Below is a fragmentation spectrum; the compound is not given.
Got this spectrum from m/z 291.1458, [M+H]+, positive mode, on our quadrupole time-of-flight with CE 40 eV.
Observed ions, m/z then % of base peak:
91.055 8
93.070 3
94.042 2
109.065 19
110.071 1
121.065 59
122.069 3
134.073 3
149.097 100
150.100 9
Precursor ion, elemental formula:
C14H19N4O3+
So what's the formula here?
C14H18N4O3
Output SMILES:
COc1ccc(C(C)(C)C(=O)NCc2n[nH]c(=O)[nH]2)cc1
